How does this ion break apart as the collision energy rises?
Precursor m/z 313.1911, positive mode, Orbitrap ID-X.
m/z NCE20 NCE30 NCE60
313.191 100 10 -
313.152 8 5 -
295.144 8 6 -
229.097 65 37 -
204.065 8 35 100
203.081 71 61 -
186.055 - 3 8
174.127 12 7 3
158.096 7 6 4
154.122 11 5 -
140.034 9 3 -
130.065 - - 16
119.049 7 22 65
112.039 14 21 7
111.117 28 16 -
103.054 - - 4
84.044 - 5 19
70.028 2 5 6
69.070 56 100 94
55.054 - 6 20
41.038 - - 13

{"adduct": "[M+H]+", "fragments": "229.097 C13H13N2O2+, 203.081 C11H11N2O2+, 154.122 C9H16NO+, 130.065 C9H8N+, 119.049 C8H7O+, 111.117 C8H15+, 84.044 C4H6NO+, 69.070 C5H9+", "formula": "C19H24N2O2", "smiles": "N1(C(=O)c2cc(-c3ccc(C)cc3)on2)C(C)CC(C)CC1C"}
